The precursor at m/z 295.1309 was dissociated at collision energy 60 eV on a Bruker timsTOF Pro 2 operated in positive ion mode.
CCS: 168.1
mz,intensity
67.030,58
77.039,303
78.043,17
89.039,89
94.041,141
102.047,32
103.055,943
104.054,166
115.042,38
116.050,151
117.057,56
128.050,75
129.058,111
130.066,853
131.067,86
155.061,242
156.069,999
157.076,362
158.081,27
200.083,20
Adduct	[M+H]+
Neutral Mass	294.1229
Precursor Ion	C15H15N6O+
Fragments	156.069 C10H8N2+, 155.061 C10H7N2+, 116.050 C8H6N+, 94.041 C4H4N3+, 77.039 C6H5+
Formula	C15H14N6O
Groups	amide; benzene ring; imidazole
Smiles	Nc1nccnc1C(=O)NCc1ccccc1-n1ccnc1
